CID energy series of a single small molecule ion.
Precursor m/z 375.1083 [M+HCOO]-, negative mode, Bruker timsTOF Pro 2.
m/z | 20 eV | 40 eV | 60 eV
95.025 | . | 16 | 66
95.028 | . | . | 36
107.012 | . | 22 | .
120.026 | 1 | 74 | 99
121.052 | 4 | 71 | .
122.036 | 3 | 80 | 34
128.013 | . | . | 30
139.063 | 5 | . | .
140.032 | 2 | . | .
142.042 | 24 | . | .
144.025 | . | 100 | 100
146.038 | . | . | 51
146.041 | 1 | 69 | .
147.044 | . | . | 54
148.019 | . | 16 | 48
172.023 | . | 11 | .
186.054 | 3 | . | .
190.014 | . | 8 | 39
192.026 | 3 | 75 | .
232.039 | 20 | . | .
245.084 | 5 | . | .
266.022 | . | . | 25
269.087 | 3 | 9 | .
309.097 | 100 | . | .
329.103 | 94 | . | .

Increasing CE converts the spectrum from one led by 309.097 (C14H12F3N4O-) to one led by 144.025 (C9H3FN-).
Question: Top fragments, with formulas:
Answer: 329.103 C14H13F4N4O-, 309.097 C14H12F3N4O-, 232.039 C10H6F4NO-, 146.041 C9H5FN-, 144.025 C9H3FN-, 122.036 C5H4N3O-, 121.052 C5H5N4-, 120.026 C4H4F2NO-
Question: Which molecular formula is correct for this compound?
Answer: C14H14F4N4O
Question: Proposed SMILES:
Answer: c1cc(C(CC(F)(F)F)NC(=O)Nc2cnn(C)c2)ccc1F
